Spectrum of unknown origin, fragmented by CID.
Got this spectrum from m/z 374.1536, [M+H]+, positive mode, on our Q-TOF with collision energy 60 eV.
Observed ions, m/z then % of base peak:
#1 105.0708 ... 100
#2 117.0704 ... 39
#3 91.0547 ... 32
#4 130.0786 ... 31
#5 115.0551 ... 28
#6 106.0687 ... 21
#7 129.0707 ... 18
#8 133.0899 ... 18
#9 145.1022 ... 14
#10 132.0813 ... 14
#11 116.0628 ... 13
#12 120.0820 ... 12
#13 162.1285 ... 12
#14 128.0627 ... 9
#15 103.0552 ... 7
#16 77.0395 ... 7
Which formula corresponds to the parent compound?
C19H23N3O3S
Any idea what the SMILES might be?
Cc1ccccc1C1(CNC(=O)NCc2ccc(S(N)(=O)=O)cc2)CC1
Can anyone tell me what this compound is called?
3-{[1-(2-methylphenyl)cyclopropyl]methyl}-1-[(4-sulfamoylphenyl)methyl]urea
